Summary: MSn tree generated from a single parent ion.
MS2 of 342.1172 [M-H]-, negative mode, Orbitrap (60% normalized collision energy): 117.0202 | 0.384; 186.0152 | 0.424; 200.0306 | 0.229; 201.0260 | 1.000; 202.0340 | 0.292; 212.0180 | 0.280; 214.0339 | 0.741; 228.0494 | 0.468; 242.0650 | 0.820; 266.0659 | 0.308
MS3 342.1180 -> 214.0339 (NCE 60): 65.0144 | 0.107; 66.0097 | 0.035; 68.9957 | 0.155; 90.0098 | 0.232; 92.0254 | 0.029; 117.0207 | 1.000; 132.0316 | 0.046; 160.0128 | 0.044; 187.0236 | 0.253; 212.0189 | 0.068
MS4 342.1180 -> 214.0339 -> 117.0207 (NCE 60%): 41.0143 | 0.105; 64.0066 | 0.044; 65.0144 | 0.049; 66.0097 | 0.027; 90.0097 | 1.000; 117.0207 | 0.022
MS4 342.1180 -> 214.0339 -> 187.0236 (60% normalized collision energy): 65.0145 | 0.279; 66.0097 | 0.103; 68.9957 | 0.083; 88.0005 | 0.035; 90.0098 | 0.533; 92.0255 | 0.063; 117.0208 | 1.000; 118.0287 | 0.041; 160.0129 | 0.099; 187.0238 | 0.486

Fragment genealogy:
C14H15F3N5O2- -(C7H12O2)-> C7H3F3N5- -(C2H2F3N)-> C5HN4-
C14H15F3N5O2- -(C7H12O2)-> C7H3F3N5- -(CHN)-> C6H2F3N4-
Formula:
C14H16F3N5O2
Resolved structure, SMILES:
FC(F)(F)c1nc(N2CCOC3(CCCOC3)C2)c2[nH]cnc2n1
